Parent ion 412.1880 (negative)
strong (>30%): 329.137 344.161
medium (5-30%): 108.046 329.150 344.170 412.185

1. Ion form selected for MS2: [M-H]-
2. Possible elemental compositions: C21H33FNO2PS (-0.2 ppm), C22H27N3O5 (+0.5 ppm), C17H28ClN7O3 (+2.6 ppm); 95 CHNOPSFCl formulas within 10 ppm
3. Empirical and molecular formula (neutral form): C22H27N3O5
4. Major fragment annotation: 344.161 C18H22N3O4-; 329.150 C18H21N2O4-; 108.046 C6H6NO-
5. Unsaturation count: 11
6. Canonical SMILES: CCOc1ccccc1C(=O)N1CCC(NC(=O)CN(C)C(=O)c2ccco2)CC1
7. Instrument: Bruker timsTOF Pro 2
8. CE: stepped 20/40/60 eV
9. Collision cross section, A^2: 207.3
